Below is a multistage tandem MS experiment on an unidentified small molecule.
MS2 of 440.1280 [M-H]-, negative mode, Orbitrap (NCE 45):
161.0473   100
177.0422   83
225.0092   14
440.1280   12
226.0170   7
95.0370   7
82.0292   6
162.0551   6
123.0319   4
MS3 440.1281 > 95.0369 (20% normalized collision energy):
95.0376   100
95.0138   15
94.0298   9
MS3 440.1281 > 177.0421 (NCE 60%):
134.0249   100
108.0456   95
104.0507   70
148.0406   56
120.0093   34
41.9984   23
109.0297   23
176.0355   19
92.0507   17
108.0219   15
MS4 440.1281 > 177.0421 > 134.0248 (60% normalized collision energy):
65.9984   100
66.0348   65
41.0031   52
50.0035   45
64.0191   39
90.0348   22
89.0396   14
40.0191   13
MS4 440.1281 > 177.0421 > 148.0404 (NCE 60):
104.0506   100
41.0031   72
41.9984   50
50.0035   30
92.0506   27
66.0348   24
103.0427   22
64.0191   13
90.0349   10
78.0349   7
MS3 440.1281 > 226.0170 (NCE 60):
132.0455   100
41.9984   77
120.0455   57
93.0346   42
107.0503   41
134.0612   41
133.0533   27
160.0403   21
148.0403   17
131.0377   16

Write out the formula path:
C22H22N3O5S- -(C17H17N2O4S)-> C5H5NO-
C22H22N3O5S- -(C13H14N2O)-> C9H8NO4S-
{"formula": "C22H23N3O5S", "smiles": "Cc1cc2c(cc1S(=O)(=O)N1CCCC1C(=O)N1CCc3ccccc31)OCC(=O)N2", "name": "7-{[2-(2,3-DIHYDRO-1H-INDOLE-1-CARBONYL)PYRROLIDIN-1-YL]SULFONYL}-6-METHYL-3,4-DIHYDRO-2H-1,4-BENZOXAZIN-3-ONE"}
